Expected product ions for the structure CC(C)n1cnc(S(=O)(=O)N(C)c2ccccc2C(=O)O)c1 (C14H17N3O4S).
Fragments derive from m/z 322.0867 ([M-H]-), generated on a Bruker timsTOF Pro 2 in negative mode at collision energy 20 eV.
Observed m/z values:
**dominant, > 30 %** 236.0502 [C10H10N3O2S-]
**intermediate, 5–30 %** 129.9844 [C3H2N2O2S-], 172.0880, 173.0391 [C6H9N2O2S-], 214.1348, 278.0972 [C13H16N3O2S-], 322.0863 [C14H16N3O4S-]
